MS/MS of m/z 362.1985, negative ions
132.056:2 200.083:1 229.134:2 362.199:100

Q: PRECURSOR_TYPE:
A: [M-H]-
Q: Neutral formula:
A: C21H25N5O
Q: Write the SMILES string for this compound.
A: O=C(Nc1ccc2[nH]ncc2c1)C1CCn2c(cnc2C2CCCCC2)C1
Q: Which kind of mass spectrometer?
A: Orbitrap ID-X
Q: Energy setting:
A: NCE 20
